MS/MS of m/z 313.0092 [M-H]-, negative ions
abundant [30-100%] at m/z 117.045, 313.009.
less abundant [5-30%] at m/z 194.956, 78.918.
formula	C14H11BrN4
fragments	78.918 Br-
smiles	Nc1c(-c2ccc(Br)cc2)nnn1-c1ccccc1
instrument	Orbitrap ID-X
collision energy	NCE 20%
